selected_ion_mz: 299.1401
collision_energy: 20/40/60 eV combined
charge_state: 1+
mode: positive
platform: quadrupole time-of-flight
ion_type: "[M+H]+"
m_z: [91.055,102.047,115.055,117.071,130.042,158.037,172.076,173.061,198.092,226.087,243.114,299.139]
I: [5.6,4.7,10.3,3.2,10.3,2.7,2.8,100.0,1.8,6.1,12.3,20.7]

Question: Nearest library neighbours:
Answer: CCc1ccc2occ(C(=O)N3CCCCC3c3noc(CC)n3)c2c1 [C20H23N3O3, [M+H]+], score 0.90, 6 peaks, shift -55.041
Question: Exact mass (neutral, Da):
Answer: 298.1317
Question: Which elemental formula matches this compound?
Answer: C17H18N2O3
Question: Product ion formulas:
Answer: 243.114 C14H15N2O2+, 173.061 C11H9O2+, 130.042 C9H6O+
Question: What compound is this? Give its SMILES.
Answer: CCc1ccc2occ(C(=O)NCc3cnc(CC)o3)c2c1
Question: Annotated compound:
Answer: 5-ethyl-N-[(2-ethyl-1,3-oxazol-5-yl)methyl]-1-benzofuran-3-carboxamide
